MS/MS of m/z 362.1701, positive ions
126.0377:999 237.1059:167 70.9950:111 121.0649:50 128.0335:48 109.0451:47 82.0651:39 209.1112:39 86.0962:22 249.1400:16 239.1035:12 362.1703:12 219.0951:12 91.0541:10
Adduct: [M+H]+
Neutral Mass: 361.1624
Formula: C19H24FN3OS
Fragments: 237.1059 C12H17N2OS+, 126.0377 C6H8NS+, 109.0451 C7H6F+
Diagnostic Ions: 109.0451 = fluorobenzyl
Smiles: c1cc(CNC(=O)C2CCN(Cc3csc(CC)n3)CC2)ccc1F
Name: 1-[(2-ethyl-1,3-thiazol-4-yl)methyl]-N-[(4-fluorophenyl)methyl]piperidine-4-carboxamide
Instrument: Bruker timsTOF Pro 2
Collision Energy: 40 eV
Ccs: 189.1
